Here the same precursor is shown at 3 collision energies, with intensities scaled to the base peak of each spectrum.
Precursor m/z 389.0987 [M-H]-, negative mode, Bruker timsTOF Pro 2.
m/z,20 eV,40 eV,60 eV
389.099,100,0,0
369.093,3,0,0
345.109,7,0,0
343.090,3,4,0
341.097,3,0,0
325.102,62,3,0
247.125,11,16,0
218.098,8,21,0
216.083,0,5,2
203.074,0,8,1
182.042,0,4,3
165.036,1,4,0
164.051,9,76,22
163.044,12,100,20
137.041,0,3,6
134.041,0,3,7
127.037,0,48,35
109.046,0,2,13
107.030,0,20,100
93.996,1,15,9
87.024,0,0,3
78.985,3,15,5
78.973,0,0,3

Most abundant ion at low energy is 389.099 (C16H19F2N2O5S-); at high energy it is 107.030 (C7H4F-).
Q: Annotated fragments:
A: 325.102 C15H18FN2O3S-, 247.125 C14H16FN2O-, 127.037 C7H5F2-, 109.046 C7H6F-, 107.030 C7H4F-, 93.996 CH4NO2S-, 78.985 CH3O2S-
Q: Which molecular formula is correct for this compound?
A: C16H20F2N2O5S
Q: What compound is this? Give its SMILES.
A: N(CC(=O)O)(C(=O)c1cc(C)c(F)cc1F)C1CCN(S(C)(=O)=O)CC1
